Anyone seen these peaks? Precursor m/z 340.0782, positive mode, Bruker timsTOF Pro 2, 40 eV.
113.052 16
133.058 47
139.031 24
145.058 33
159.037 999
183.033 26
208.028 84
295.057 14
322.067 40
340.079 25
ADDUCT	[M+H]+
NEUTRAL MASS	339.0698
FORMULA	C14H12ClF2N5O
FRAGMENTS	322.067 C14H11ClF2N5+; 208.028 C9H7ClN3O+; 133.058 C5H7F2N2+
SMILES	c12cccc(Cl)c1n(C)c(NC(=O)c1ccn(CC(F)F)n1)n2
